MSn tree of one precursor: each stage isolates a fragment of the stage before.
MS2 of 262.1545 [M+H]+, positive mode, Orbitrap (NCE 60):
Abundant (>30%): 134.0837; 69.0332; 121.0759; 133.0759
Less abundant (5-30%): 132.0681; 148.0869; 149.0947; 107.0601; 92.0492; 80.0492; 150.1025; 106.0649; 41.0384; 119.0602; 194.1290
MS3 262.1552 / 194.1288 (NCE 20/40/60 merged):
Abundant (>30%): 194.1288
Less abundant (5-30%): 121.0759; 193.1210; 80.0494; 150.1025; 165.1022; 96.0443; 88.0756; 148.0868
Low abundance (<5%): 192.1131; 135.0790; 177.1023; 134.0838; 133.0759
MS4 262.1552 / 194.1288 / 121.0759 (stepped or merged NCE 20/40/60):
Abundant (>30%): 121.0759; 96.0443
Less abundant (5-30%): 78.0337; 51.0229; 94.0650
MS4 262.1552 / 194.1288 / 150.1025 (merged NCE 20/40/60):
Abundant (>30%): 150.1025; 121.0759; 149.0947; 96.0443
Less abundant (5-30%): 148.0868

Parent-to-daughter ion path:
C14H20N3O2+, minus C4H4O gives C10H16N3O+, minus C3H7NO gives C7H9N2+
C14H20N3O2+, minus C4H4O gives C10H16N3O+, minus C2H4O gives C8H12N3+
Which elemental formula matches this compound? C14H19N3O2. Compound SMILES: O=C(NCc1ccnc(N2CCOCC2)c1)C1CC1.
